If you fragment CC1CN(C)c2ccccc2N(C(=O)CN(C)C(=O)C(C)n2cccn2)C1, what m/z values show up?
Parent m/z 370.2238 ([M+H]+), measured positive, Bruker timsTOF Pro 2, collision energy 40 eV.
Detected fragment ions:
95.060(1.00) (C5H7N2+)
98.060(0.07) (C5H8NO+)
123.056(0.06) (C6H7N2O+)
126.055(0.05) (C6H8NO2+)
147.092(0.10) (C9H11N2+)
166.098(0.57) (C8H12N3O+)
175.123(0.06) (C11H15N2+)
177.139(0.10) (C11H17N2+)
